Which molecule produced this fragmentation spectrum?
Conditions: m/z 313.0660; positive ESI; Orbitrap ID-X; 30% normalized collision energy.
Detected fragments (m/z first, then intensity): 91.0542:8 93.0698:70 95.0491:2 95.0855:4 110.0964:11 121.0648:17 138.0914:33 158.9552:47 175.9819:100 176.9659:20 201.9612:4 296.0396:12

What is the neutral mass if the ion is [M+H]+? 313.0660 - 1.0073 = 312.0587 Da.
Elemental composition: C12H17BrN4O, +0.5 ppm, RDBE 6.
Proposed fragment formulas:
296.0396 C12H15BrN3O+, loss of ammonia (H3N)
175.9819 C4H7BrN3+, loss of C8H11NO
158.9552 C4H4BrN2+, loss of C8H14N2O
138.0914 C8H12NO+, loss of C4H6BrN3
121.0648 C8H9O+, loss of C4H9BrN4
110.0964 C7H12N+, loss of C5H6BrN3O
93.0698 C7H9+, loss of C5H9BrN4O
Structural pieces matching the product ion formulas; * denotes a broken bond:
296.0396 *C1CC2CC(C(=O)NCc3[nH]ncc3Br)CC12
175.9819 *NCc1[nH]ncc1Br
158.9552 *Cc1[nH]ncc1Br
138.0914 *C(=O)C1CC2CC(N)C2C1
Best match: NC1CC2CC(C(=O)NCc3[nH]ncc3Br)CC12 [C12H17BrN4O]
